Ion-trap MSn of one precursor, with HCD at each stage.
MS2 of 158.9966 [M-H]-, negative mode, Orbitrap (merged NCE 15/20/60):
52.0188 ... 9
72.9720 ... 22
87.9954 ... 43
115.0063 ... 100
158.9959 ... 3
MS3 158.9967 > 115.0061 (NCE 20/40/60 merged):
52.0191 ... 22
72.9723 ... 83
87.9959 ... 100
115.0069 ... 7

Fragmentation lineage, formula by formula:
C5H4ClN2O2- -(CO2)-> C4H4ClN2-
formula	C5H5ClN2O2
smiles	Cn1ncc(Cl)c1C(=O)O
